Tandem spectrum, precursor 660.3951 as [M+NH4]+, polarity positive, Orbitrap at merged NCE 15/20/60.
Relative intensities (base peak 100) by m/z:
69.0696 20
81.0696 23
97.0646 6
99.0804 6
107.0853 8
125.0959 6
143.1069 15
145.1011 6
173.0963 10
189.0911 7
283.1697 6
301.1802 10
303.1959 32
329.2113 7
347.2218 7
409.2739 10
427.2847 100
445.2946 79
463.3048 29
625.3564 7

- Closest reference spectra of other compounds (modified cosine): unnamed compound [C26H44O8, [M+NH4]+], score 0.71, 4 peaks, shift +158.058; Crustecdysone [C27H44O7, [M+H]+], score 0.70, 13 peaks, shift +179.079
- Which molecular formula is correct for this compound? C33H54O12
- Which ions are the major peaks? 463.3048 C27H43O6+, 445.2946 C27H41O5+, 427.2847 C27H39O4+, 303.1959 C19H27O3+, 81.0696 C6H9+
- The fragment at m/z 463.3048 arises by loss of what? C6H15NO6
- Marker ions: 69.0696 = prenyl cation
- Predicted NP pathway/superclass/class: Terpenoids > Steroids
- Output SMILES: CC(C)(CCC(O)C(C)(O)C1CCC2(O)C3=CC(=O)C4CC(O)C(O)CC4(C)C3CCC12C)OC1OC(CO)C(O)C(O)C1O
- In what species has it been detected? Rhaponticum carthamoides, Pfaffia iresinoides
